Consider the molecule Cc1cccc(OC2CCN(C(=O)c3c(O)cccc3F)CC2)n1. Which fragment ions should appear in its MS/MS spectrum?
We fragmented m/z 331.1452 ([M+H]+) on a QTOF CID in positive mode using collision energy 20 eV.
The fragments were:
[84.0816:39]
[92.0500:3]
[110.0605:95]
[139.0197:5]
[180.0460:2]
[222.0930:100]
[248.0726:3]
[331.1457:16]
